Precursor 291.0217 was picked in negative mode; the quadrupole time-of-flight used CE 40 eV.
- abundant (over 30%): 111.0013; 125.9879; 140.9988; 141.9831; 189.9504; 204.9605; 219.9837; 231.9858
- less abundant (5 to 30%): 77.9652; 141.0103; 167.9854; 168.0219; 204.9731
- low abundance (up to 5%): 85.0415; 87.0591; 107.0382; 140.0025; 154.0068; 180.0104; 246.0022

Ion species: [M-H]-. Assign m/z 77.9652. NO2S-. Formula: C10H13ClN2O4S. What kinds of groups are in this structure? amide; methoxy; sulfonamide; benzene ring; aryl chloride. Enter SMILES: COc1ccc(S(=O)(=O)NC(C)C(N)=O)cc1Cl.
